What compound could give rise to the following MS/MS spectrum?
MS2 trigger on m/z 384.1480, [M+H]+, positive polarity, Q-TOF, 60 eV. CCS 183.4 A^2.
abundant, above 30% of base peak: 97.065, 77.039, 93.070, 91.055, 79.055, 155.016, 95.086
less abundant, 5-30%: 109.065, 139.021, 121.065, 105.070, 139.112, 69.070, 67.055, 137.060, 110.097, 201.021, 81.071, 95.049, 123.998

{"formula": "C18H25NO6S", "smiles": "COc1ccc(S(=O)(=O)NC2C3CCCOC3C2(C)C)c(CC(=O)O)c1"}
